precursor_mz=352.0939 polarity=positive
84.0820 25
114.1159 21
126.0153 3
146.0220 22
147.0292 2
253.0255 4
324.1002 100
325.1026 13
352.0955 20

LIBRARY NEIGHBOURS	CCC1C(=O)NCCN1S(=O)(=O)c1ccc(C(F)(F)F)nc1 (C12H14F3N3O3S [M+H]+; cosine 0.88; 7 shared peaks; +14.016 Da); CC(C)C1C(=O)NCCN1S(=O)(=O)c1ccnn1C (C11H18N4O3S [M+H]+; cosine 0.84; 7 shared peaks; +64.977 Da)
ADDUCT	[M+H]+
FORMULA	C13H16F3N3O3S
SMILES	CC(C)C1C(=O)NCCN1S(=O)(=O)c1ccc(C(F)(F)F)nc1
INSTRUMENT	Bruker timsTOF Pro 2
COLLISION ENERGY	stepped 20/40/60 eV
CCS	171.9
